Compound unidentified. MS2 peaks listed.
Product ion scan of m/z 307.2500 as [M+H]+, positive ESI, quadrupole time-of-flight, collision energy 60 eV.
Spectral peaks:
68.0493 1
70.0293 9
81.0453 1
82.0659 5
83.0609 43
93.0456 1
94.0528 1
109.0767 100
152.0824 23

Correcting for [M+H]+, the parent compound comes out at 307.2500 - 1.0073 = 306.2427 Da.
Filtering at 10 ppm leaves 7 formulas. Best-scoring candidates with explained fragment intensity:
C14H31FN4O2 -1.2 ppm, 55%
C17H30N4O +2.5 ppm, 100%
C15H35N2O2P -2.9 ppm, 13%
C10H27FN10 +7.5 ppm, 32%
Record: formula C17H30N4O; mass accuracy +2.5 ppm; RDBE 5; chosen by fragment support.
Reading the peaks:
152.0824 C7H10N3O+, loss of C10H21N
109.0767 C6H9N2+, loss of C11H22N2O
83.0609 C4H7N2+, loss of C13H24N2O
82.0659 C5H8N+, loss of C12H23N3O
70.0293 C3H4NO+, loss of C14H27N3
Candidate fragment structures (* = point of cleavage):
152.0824 *C(=O)NC(C)c1cn(*)nc1C
109.0767 *C(C)c1cn(*)nc1C
83.0609 *c1cn(*)nc1C
70.0293 *C(=O)NC(*)C
Compound: n1(C(C)(C)C)cc(C(C)NC(=O)N(C(C)C)C2CC2)c(C)n1; Formula: C17H30N4O
